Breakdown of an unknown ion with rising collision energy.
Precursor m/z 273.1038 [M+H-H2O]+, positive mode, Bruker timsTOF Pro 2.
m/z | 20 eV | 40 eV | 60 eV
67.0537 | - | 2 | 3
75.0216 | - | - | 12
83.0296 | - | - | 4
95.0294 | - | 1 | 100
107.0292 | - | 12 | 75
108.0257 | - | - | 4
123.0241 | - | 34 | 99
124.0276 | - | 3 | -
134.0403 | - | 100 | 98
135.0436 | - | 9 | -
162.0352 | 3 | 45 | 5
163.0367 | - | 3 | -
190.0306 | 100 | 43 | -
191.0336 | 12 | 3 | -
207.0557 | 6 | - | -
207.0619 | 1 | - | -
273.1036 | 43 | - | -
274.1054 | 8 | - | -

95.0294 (C6H4F+) becomes the base peak at high energy, while 190.0306 (C10H5FNO2+) holds that role at low energy.
formula	C15H15FN2O3
smiles	C1CC(O)C(NC(=O)c2ncoc2-c2ccc(F)cc2)C1
